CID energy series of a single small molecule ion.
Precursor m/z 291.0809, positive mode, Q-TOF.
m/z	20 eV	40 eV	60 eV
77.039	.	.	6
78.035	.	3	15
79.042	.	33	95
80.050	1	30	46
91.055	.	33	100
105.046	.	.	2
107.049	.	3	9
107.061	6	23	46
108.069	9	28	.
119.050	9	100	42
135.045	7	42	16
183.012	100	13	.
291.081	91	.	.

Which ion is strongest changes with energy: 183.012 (C8H7O3S+) at the low end, 91.055 (C7H7+) at the high end.
Q: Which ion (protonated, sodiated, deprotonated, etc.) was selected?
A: [M+H]+
Q: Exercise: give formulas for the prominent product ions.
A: 183.012 C8H7O3S+; 119.050 C8H7O+; 108.069 C6H8N2+; 107.061 C6H7N2+; 91.055 C7H7+; 80.050 C5H6N+; 79.042 C5H5N+; 78.035 C5H4N+
Q: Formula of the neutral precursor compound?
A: C14H14N2O3S
Q: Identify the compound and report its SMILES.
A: CN(c1ccccn1)S(=O)(=O)c1ccc2c(c1)CCO2
